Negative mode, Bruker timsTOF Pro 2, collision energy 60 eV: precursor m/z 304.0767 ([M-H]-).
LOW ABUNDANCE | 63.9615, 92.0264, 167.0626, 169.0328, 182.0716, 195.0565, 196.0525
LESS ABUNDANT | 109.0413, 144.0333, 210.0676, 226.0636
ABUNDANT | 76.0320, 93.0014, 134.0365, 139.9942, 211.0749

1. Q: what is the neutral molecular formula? C14H15N3O3S
2. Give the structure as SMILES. CCS(=O)(=O)c1ccc(C(=O)Nc2ccnc(C)n2)cc1
3. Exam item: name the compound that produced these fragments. 4-(ethanesulfonyl)-N-(2-methylpyrimidin-4-yl)benzamide
